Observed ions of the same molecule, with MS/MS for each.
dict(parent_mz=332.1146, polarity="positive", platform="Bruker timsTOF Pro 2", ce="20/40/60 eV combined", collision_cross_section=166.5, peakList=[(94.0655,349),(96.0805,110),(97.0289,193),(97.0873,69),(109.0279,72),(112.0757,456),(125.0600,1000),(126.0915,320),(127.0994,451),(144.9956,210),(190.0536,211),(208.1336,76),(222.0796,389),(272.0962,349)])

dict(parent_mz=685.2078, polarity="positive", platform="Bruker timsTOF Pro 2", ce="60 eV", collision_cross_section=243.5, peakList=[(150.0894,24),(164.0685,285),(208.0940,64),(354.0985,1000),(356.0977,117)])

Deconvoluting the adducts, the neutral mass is 331.1073 from 332.1146 as [M+H]+; 331.1093 from 685.2078 as [2M+Na]+.
FORMULA	C14H21NO6S
FRAGMENTS	from the [M+H]+ precursor, 222.0796 C8H16NO4S+; 127.0994 C7H13NO+; 125.0600 C7H9O2+; 112.0757 C6H10NO+; 94.0655 C6H8N+
SMILES	COCC1(C(=O)OC)CCCCN1S(=O)(=O)c1ccc(C)o1
NAME	methyl 2-(methoxymethyl)-1-[(5-methylfuran-2-yl)sulfonyl]piperidine-2-carboxylate
